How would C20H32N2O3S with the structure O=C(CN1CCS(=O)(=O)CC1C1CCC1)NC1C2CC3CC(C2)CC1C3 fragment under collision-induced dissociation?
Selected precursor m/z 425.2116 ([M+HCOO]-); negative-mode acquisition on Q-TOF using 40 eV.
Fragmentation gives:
strong (30-100%) at m/z 207.1504 [C12H19N2O-] / 233.1663 [C14H21N2O-] / 287.2123 [C18H27N2O-].
medium (5-30%) at m/z 159.0486 [C7H11O2S-] / 219.1494 [C13H19N2O-] / 273.1981 [C17H25N2O-] / 299.1431 [C14H23N2O3S-] / 379.2050 [C20H31N2O3S-].
weak (0-5%) at m/z 78.9879 [CH3O2S-] / 315.2485.
